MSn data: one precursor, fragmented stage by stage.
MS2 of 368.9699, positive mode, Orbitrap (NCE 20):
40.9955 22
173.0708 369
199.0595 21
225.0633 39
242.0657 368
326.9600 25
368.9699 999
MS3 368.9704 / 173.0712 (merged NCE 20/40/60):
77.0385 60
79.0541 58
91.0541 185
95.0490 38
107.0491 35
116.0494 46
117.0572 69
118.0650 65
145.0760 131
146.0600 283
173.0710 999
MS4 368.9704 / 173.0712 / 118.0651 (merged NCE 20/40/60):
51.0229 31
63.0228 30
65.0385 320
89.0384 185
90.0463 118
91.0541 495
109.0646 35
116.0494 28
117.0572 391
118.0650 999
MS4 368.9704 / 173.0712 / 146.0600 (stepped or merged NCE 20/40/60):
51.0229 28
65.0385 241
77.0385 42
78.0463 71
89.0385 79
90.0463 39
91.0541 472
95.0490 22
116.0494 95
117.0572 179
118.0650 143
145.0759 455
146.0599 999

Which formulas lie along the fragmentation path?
C11H9F3IN2O+, minus CF3I gives C10H9N2O+, minus C2HNO gives C8H8N+
C11H9F3IN2O+, minus CF3I gives C10H9N2O+, minus CHN gives C9H8NO+
Question: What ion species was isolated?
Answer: [M+H]+
Question: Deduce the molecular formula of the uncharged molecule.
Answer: C11H8F3IN2O
Question: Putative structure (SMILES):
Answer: c1(=O)cc(C(F)(F)F)[nH]n1-c1ccc(I)cc1C
